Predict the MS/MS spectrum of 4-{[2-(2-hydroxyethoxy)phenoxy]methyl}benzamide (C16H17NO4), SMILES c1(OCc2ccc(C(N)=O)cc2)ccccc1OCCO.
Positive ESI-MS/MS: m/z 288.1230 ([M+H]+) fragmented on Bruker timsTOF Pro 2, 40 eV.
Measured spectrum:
over 30%: 106.0653 [C7H8N+]; 123.0445 [C7H7O2+]; 134.0605 [C8H8NO+]
5 to 30%: 77.0382 [C6H5+]; 91.0541 [C7H7+]; 105.0333 [C7H5O+]; 107.0490 [C7H7O+]; 121.0650 [C8H9O+]; 149.0602 [C9H9O2+]; 153.0700 [C12H9+]; 181.0655 [C13H9O+]; 198.0676 [C13H10O2+]; 199.0758 [C13H11O2+]; 226.0630 [C14H10O3+]; 227.0684 [C14H11O3+]
up to 5%: 79.0544 [C6H7+]; 95.0488 [C6H7O+]; 103.0542 [C8H7+]; 152.0614 [C12H8+]; 271.0952 [C16H15O4+]
